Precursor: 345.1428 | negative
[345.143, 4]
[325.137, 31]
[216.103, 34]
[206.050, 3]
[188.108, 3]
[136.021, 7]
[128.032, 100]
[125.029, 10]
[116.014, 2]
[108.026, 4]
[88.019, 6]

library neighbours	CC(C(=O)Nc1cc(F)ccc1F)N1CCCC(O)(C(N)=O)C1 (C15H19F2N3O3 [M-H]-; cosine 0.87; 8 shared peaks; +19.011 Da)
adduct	[M-H]-
candidate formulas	C14H26N4O2S2 (+1.0 ppm), C12H27ClN2O7 (-1.7 ppm), C19H20F2N2O2 (+2.3 ppm), C9H18F4N8O2 (+3.4 ppm), C13H22N4O7 (+3.5 ppm); 66 CHNOPSFCl formulas within 10 ppm
formula	C19H20F2N2O2
neutral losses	FH (hydrogen fluoride) to 325.137
groups	amide; benzene ring; aryl fluoride
smiles	CCC(NC(=O)CCC(=O)Nc1c(F)cccc1F)c1ccccc1
instrument	Bruker timsTOF Pro 2
collision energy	stepped 20/40/60 eV
ccs	181.6
